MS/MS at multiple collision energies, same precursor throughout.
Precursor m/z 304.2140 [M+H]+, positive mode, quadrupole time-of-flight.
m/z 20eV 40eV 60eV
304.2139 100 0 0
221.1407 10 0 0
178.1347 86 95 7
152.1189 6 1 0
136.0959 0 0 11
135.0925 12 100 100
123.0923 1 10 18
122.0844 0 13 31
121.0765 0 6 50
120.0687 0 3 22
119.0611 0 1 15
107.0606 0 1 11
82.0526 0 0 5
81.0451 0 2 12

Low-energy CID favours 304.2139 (C16H26N5O+), whereas high-energy CID favours 135.0925 (C8H11N2+).
FRAGMENTS: 178.1347 C10H16N3+; 135.0925 C8H11N2+; 123.0923 C7H11N2+; 122.0844 C7H10N2+; 121.0765 C7H9N2+; 120.0687 C7H8N2+; 119.0611 C7H7N2+; 107.0606 C6H7N2+
FORMULA: C16H25N5O
SMILES: CC(NCC1CCCn2ccnc21)c1nc(C(C)(C)C)no1
NAME: [1-(3-tert-butyl-1,2,4-oxadiazol-5-yl)ethyl]({5H,6H,7H,8H-imidazo[1,2-a]pyridin-8-yl}methyl)amine
